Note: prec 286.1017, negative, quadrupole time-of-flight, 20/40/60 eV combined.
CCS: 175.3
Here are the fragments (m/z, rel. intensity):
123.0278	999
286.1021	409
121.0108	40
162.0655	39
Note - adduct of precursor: [M-H]-
What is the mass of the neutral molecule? 287.1092
What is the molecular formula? C15H17N3OS
Can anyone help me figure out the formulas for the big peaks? 162.0655 C8H8N3O-; 123.0278 C7H7S-; 121.0108 C7H5S-
Can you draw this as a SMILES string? O=C(NC1CCc2nccn2C1)c1cc2c(s1)CCC2
What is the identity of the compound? N-{5H,6H,7H,8H-imidazo[1,2-a]pyridin-6-yl}-4H,5H,6H-cyclopenta[b]thiophene-2-carboxamide
